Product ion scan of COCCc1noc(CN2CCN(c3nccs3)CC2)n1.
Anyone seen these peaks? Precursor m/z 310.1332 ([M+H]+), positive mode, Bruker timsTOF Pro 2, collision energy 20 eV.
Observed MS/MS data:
strong (>30%): 182.075
medium (5-30%): 184.071 310.134
weak (<5%): 82.065 127.033
CCS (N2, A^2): 158.2
